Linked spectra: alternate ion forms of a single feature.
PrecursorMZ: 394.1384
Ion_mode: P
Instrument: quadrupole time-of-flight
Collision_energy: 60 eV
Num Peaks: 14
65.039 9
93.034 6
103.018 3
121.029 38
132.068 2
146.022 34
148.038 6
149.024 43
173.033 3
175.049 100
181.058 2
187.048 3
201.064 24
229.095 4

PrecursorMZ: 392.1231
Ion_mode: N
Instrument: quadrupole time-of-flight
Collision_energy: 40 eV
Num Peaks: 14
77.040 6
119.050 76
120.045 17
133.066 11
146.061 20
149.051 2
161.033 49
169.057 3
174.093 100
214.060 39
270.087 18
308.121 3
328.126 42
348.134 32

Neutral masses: 393.1311 from 394.1384 as [M+H]+; 393.1304 from 392.1231 as [M-H]-.
Determine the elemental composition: C19H18F3N3O3
Main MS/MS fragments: from the [M+H]+ precursor, 201.064 C9H8F3N2+, 175.049 C7H6F3N2+, 149.024 C8H5O3+, 146.022 C6H3F3N+, 65.039 C5H5+
Resolved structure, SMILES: C1(NC(=O)c2ccc(C(=O)O)cc2)CCN(c2ccc(C(F)(F)F)cn2)CC1
